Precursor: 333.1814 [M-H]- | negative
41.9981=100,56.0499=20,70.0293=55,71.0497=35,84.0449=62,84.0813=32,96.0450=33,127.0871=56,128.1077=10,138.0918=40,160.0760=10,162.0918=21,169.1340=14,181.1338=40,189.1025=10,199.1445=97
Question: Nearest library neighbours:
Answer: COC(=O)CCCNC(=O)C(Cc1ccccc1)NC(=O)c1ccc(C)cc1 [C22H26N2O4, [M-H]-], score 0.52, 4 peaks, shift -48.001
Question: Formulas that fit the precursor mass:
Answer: C18H26N2O4 (-1.7 ppm), C19H27FN2S (+2.3 ppm), C18H29ClF2O (+3.5 ppm); 12 CHNOPSFCl formulas within 5 ppm
Question: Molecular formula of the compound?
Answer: C18H26N2O4
Question: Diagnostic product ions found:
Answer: 41.9981 = cyanate
Question: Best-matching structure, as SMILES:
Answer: CC(C)C1CN(C(C)C(=O)NCc2ccc(C(=O)O)cc2)CCO1
Question: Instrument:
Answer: Orbitrap ID-X
Question: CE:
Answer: NCE 60
